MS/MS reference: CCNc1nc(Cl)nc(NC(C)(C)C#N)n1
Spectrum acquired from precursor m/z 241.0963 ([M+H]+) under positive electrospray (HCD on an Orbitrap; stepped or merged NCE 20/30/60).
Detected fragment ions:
43.0289:14 68.0240:26 71.0601:24 83.0601:11 96.0554:17 104.0007:32 214.0857:100 241.0966:57
